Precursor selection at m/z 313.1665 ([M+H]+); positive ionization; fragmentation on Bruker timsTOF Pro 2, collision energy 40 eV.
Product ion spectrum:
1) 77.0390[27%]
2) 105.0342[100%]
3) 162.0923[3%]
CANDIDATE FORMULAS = C17H20N4O2 (+1.9 ppm), C9H25ClN8S (-6.1 ppm), C15H30Cl2O2 (-9.8 ppm); 32 CHNOPSFCl formulas within 10 ppm
FORMULA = C17H20N4O2
FRAGMENTS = 105.0342 C7H5O+; 77.0390 C6H5+
SMILES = COc1ccnc(N2CCCN(C(=O)c3ccccc3)CC2)n1
